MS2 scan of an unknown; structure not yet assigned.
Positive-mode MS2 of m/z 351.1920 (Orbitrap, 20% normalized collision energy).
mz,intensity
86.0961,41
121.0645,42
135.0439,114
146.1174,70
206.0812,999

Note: [M+H]+ assumed; M = 351.1920 - 1.0073 = 350.1847 Da.
20 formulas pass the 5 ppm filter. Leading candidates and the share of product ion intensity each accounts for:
C11H26N8O3S -0.4 ppm, 12%
C18H26N2O5 +1.6 ppm, 100%
C16H28F2N2O2S +2.2 ppm, 91%
C18H26N2O5 explains the most fragment signal, so it is taken as the formula (+1.6 ppm, 7 rings plus double bonds).
Working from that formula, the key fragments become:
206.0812 C11H12NO3+, loss of C7H15NO2
146.1174 C7H16NO2+, loss of C11H11NO3
135.0439 C8H7O2+, loss of C10H20N2O3; methylenedioxybenzyl or methoxybenzoyl
121.0645 C8H9O+, loss of C10H18N2O4
86.0961 C5H12N+, loss of C13H15NO5; leucine/isoleucine immonium
Bond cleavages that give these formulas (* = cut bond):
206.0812 *C(=O)CCNC(=O)c1cccc(OC)c1
146.1174 *NC(CC(C)C)C(=O)OC
135.0439 *C(=O)c1cccc(OC)c1
86.0961 *NC(*)CC(C)C
Spectrum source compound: COC(=O)C(CC(C)C)NC(=O)CCNC(=O)c1cccc(OC)c1, C18H26N2O5.
